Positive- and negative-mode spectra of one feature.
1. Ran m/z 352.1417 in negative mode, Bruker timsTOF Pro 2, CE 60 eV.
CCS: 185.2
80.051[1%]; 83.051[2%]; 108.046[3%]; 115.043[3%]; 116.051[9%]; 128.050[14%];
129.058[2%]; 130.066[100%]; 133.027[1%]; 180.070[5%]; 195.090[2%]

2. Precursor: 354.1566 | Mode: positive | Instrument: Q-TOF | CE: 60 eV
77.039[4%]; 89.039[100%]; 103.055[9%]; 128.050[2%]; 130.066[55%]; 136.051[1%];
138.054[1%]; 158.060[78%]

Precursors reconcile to 353.1490 from 352.1417 as [M-H]-, 353.1493 from 354.1566 as [M+H]+.
1. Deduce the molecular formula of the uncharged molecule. C18H19N5O3
2. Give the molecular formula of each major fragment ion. from the [M+H]+ precursor, 158.060 C10H8NO+, 130.066 C9H8N+, 77.039 C6H5+
3. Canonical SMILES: Nc1nnc(C23COCC2CN(C(=O)c2cc4ccccc4n2C)C3)o1
4. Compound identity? 5-[(3aS,6aS)-5-(1-methyl-1H-indole-2-carbonyl)-hexahydro-1H-furo[3,4-c]pyrrol-3a-yl]-1,3,4-oxadiazol-2-amine
